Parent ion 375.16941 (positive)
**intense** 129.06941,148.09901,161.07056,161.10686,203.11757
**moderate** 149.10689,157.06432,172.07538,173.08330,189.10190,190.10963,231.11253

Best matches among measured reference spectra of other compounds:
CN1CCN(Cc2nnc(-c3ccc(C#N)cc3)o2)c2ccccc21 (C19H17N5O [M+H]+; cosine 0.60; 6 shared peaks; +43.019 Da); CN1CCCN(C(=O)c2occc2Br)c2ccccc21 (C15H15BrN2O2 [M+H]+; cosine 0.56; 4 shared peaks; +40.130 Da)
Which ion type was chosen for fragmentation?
[M+H]+
Possible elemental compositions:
C10H27ClN8O3S (+1.6 ppm), C16H19FN8O2 (+1.7 ppm), C23H22N2O3 (-2.4 ppm); 44 CHNOPSFCl formulas within 5 ppm
Which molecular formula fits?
C23H22N2O3
What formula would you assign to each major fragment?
203.11757 C12H15N2O+, 190.10963 C11H14N2O+, 189.10190 C11H13N2O+, 161.10686 C10H13N2+, 161.07056 C9H9N2O+, 157.06432 C11H9O+, 148.09901 C9H12N2+, 129.06941 C10H9+
What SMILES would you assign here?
c1(OCC(=O)Nc2ccc3c(c2)N(C(C)=O)CCC3)ccc2ccccc2c1
Instrument:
Orbitrap ID-X
Collision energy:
60% (normalized)
